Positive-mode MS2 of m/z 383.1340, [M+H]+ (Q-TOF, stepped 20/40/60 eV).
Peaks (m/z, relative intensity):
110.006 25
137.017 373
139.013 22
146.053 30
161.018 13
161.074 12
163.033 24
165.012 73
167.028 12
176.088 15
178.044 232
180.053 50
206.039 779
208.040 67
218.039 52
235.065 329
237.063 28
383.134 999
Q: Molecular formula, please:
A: C20H19FN4OS
Q: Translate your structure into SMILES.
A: Cc1nc(N)c2c(C)c(C(=O)N3CC=C(c4ccccc4F)CC3)sc2n1
